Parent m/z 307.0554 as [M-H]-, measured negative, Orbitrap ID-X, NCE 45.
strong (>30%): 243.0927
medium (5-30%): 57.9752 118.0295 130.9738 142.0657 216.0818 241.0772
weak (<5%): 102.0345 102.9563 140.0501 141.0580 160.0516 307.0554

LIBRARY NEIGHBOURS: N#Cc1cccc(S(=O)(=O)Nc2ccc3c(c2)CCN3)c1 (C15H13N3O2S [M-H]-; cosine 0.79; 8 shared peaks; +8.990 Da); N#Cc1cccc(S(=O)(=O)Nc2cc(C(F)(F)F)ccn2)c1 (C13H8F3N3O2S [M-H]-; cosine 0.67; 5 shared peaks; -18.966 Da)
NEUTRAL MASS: 308.0619
FORMULA: C17H12N2O2S
PRECURSOR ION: C17H11N2O2S-
FRAGMENTS: 142.0657 C10H8N-; 141.0580 C10H7N-; 102.0345 C7H4N-
RDBE: 13
SMILES: c1ccc(NS(=O)(=O)c2ccc(C#N)cc2)c2ccccc12
NAME: 4-cyano-N-(1-naphthyl)benzenesulfonamide
